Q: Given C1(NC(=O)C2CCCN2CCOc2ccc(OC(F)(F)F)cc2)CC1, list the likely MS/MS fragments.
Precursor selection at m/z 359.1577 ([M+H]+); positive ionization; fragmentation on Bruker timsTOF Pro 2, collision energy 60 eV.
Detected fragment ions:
68.050 66
69.058 44
70.065 28
82.066 277
91.055 284
95.029 71
96.081 999
97.089 495
109.045 36
119.050 46
177.016 35
177.053 33
205.048 68
274.106 152
